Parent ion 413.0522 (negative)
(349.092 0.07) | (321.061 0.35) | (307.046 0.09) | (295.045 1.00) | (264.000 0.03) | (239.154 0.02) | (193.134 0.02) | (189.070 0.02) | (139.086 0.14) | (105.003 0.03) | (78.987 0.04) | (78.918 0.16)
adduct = [M-H]-
formula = C17H23BrN2O3S
groups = amide; sulfone; tertiary amine; benzene ring; aryl bromide
smiles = C1CCC(NC(=O)CN2CCS(=O)(=O)CC2)(c2ccc(Br)cc2)C1
instrument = Bruker timsTOF Pro 2
collision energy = 40 eV
ccs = 187.8
